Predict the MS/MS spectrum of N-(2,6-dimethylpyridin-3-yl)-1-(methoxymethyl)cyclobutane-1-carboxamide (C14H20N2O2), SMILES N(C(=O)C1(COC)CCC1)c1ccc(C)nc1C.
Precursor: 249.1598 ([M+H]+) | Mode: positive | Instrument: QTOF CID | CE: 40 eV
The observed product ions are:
67.055:2[C5H7+] 95.050:2[C6H7O+] 106.066:2[C7H8N+] 121.077:10[C7H9N2+] 122.085:8[C7H10N2+] 123.092:11[C7H11N2+] 124.076:6[C7H10NO+] 135.092:12[C8H11N2+] 149.072:100[C8H9N2O+] 163.124:7[C10H15N2+] 175.087:2[C10H11N2O+] 189.103:4[C11H13N2O+] 189.139:11[C12H17N2+] 191.118:17[C11H15N2O+] 221.129:11[C12H17N2O2+]
